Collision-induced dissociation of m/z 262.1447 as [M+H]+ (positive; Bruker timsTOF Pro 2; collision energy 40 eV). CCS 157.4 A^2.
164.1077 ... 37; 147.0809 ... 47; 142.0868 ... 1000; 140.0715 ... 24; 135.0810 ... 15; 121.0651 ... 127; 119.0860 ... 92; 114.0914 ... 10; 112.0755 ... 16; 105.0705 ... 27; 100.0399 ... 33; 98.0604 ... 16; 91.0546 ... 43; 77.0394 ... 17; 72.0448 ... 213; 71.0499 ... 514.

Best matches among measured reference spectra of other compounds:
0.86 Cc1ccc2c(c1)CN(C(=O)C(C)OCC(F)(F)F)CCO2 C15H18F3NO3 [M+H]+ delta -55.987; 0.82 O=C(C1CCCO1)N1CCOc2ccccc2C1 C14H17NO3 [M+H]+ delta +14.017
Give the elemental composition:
C15H19NO3
Looking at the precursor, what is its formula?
C15H20NO3+
Write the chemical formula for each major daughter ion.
164.1077 C10H14NO+, 147.0809 C10H11O+, 142.0868 C7H12NO2+, 121.0651 C8H9O+, 119.0860 C9H11+, 91.0546 C7H7+, 72.0448 C3H6NO+, 71.0499 C4H7O+
Hallmark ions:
91.0546 = benzyl/tropylium
Top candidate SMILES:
Cc1ccc2c(c1)CN(C(=O)C1CCCO1)CCO2
